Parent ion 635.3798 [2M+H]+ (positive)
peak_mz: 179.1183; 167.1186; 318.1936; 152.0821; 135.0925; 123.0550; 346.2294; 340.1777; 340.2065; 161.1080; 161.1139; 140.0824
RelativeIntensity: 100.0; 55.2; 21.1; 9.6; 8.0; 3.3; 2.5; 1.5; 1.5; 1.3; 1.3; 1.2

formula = C16H23N5O2
fragments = 318.1936 C16H24N5O2+; 179.1183 C10H15N2O+; 167.1186 C9H15N2O+
smiles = Cn1cc(C2OCCCC2CNC(=O)c2n[nH]c(C)c2C)cn1
name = 4,5-dimethyl-N-{[(2R,3S)-2-(1-methyl-1H-pyrazol-4-yl)oxan-3-yl]methyl}-1H-pyrazole-3-carboxamide
instrument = Bruker timsTOF Pro 2
collision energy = 40 eV
ccs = 255.5
